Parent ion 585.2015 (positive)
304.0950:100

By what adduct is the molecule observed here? [2M+Na]+
What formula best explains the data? C17H15NO3
Which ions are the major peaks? 304.0950 C17H15NNaO3+
Hydrogen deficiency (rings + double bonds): 11
MS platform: Bruker timsTOF Pro 2
CE: 20 eV
Collision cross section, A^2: 245.5
